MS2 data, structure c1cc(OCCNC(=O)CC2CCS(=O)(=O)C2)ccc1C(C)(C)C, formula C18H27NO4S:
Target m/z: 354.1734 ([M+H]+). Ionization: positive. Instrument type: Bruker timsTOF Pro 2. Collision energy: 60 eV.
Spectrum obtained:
Big peaks (> 30 %) at m/z 160.043 / 133.033 / 110.061.
Mid-size peaks (5–30 %) at m/z 124.077 / 67.054 / 80.051 / 97.010 / 98.060 / 94.064 / 96.080 / 92.048.
Collision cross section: 194.7
